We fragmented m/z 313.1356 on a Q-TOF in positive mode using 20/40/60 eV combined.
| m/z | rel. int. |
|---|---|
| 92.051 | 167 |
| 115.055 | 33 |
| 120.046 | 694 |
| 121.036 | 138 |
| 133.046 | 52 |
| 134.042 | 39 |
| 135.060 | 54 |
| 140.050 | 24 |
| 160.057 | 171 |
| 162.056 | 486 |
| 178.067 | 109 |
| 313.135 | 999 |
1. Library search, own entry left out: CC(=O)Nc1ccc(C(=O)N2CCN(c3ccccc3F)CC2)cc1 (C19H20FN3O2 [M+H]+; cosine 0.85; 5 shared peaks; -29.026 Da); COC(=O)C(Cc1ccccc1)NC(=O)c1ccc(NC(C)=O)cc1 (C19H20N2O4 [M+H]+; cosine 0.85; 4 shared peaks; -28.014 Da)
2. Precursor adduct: [M+H]+
3. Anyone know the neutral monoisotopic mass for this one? 312.1274
4. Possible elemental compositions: C11H17FN8S (+0.7 ppm), C18H17FN2O2 (+2.9 ppm), C13H20N4O3S (+8.7 ppm), C15H18F6 (-9.4 ppm), C12H22ClFN2O4 (+10.0 ppm); 41 CHNOPSFCl formulas within 10 ppm
5. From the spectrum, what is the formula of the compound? C18H17FN2O2
6. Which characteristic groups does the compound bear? amide, benzene ring, aryl fluoride
7. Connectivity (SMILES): CC(=O)Nc1ccc(C(=O)N2CCc3cccc(F)c3C2)cc1
